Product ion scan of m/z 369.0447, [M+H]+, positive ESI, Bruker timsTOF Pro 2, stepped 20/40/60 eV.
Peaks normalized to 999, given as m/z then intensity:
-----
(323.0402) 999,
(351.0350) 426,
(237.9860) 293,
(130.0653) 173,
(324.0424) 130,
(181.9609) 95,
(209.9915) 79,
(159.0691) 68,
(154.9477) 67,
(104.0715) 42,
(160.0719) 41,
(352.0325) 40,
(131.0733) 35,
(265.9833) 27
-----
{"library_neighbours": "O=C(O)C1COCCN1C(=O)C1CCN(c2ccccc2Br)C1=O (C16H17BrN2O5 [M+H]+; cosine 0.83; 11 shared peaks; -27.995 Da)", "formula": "C15H17BrN2O4", "fragments": "351.0350 C15H16BrN2O3+; 323.0402 C14H16BrN2O2+; 237.9860 C10H9BrNO+; 209.9915 C9H9BrN+; 181.9609 C7H5BrN+; 159.0691 C10H9NO+; 130.0653 C9H8N+; 104.0715 C4H10NO2+", "neutral_losses": "H2O (water) to 351.0350, CH2O2 (formic acid (or H2O + CO)) to 323.0402", "name": "2-{1-[1-(3-bromophenyl)-2-oxopyrrolidin-3-yl]-N-methylformamido}propanoic acid", "smiles": "CC(C(=O)O)N(C)C(=O)C1CCN(c2cccc(Br)c2)C1=O"}
